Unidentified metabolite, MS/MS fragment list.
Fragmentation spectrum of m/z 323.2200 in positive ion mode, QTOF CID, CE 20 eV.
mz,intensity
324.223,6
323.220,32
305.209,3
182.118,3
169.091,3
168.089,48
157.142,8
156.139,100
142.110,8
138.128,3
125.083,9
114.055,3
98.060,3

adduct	[M+H]+
formula	C15H26N6O2
smiles	C1CCN(C(=O)NCc2nnc(N(C)C)[nH]2)C1C1CCCC1O
